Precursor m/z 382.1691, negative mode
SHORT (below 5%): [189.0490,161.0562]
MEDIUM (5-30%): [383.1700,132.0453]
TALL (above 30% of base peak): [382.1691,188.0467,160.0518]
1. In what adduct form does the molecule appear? [M-H]-
2. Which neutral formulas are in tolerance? C14H27ClF5N3O (+0.2 ppm), C20H22FN5O2 (+1.6 ppm), C17H26ClF4N3 (+3.2 ppm), C14H26F5NO5 (+8.5 ppm), C20H27F2NO2S (+8.7 ppm); 64 CHNOPSFCl formulas within 10 ppm
3. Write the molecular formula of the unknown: C20H22FN5O2
4. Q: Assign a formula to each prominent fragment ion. 188.0467 C9H6N3O2-, 160.0518 C8H6N3O-
5. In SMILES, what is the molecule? Cc1[nH]c2ccnn2c(=O)c1CC(=O)N1CCN(c2ccccc2F)CC1C
6. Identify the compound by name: 6-{2-[4-(2-fluorophenyl)-2-methylpiperazin-1-yl]-2-oxoethyl}-5-methyl-4H,7H-pyrazolo[1,5-a]pyrimidin-7-one
7. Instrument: Bruker timsTOF Pro 2
8. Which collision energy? stepped 20/40/60 eV
9. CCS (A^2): 188.7
